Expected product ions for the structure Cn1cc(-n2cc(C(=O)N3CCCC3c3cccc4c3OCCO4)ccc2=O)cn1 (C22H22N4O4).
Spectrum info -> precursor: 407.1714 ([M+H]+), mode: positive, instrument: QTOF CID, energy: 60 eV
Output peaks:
LARGE [above 30% of base peak]	108.056,146.069,147.056 [C8H7N2O+],174.067 [C9H8N3O+],202.062 [C10H8N3O2+]
MEDIUM [5-30%]	133.040 [C7H5N2O+],148.076 [C9H10NO+],175.051 [C9H7N2O2+]
